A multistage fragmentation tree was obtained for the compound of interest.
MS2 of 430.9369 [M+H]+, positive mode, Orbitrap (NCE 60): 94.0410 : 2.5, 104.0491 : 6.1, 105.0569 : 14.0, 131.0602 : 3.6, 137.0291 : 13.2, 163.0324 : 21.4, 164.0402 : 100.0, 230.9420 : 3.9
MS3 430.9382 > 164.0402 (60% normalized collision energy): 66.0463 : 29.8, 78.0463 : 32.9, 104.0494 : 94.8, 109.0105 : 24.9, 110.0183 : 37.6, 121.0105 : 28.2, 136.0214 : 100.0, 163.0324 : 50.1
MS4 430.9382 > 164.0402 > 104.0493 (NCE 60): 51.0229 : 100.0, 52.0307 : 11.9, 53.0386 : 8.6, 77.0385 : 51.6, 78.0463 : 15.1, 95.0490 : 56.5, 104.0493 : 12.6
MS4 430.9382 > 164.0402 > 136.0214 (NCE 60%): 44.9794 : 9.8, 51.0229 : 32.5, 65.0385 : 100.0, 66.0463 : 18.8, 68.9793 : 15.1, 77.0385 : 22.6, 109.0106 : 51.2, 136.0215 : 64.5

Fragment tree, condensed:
C14H12IN2O2S2+ -(C6H4IO2S)-> C8H8N2S+ -(CH2N)-> C7H6NS+
From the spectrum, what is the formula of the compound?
C14H11IN2O2S2
Assigned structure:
Cc1cccc2sc(NS(=O)(=O)c3ccc(I)cc3)nc12
